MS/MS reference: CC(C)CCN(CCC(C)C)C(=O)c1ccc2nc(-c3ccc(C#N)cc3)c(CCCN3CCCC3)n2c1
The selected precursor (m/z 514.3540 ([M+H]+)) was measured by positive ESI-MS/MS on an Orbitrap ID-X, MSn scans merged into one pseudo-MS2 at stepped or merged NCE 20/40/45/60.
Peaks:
[84.0807,100.0] C5H10N+, [288.1139,64.4] C18H14N3O+, [260.0823,48.9] C16H10N3O+, [514.3539,46.6] C32H44N5O+, [260.1183,33.1] C17H14N3+, [232.0873,25.5] C15H10N3+, [110.0964,16.0] C7H12N+, [357.1716,9.3] C22H21N4O+, [231.0794,7.2], [128.0495,7.0], [230.0716,6.5] C15H8N3+, [244.0872,6.1] C16H10N3+, [155.0604,6.1], [262.1344,4.2] C17H16N3+, [262.0981,3.9] C16H12N3O+, [154.0651,3.8], [205.0762,3.5], [290.1295,3.2] C18H16N3O+, [78.0338,3.1], [443.2821,2.7] C28H35N4O+
